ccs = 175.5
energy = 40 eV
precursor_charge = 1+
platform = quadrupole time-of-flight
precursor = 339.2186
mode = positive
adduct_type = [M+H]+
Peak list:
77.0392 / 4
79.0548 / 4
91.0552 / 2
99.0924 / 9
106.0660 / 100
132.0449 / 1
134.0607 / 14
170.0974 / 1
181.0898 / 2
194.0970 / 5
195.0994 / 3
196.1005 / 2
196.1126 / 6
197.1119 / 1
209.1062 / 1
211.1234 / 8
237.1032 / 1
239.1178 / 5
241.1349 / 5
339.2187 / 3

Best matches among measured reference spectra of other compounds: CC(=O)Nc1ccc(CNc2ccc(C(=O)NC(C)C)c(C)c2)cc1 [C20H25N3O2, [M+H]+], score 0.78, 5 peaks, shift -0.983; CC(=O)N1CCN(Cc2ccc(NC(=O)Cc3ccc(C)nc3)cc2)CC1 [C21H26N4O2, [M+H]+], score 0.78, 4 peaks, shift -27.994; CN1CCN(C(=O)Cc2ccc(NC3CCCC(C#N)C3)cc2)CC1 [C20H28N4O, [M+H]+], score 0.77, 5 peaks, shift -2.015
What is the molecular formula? C20H26N4O
Formula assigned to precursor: C20H27N4O+
Can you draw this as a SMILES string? c1cc(C)ncc1CC(=O)Nc1cccc(CN2CCN(C)CC2)c1
Assigned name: N-{3-[(4-methylpiperazin-1-yl)methyl]phenyl}-2-(6-methylpyridin-3-yl)acetamide
